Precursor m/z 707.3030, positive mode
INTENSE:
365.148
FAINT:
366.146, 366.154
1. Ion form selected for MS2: [2M+Na]+
2. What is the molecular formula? C19H22N2O4
3. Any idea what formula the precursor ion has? C38H44N4NaO8+
4. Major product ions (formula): 365.148 C19H22N2NaO4+
5. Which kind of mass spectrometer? Bruker timsTOF Pro 2
6. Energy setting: 40 eV
7. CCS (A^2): 264.2
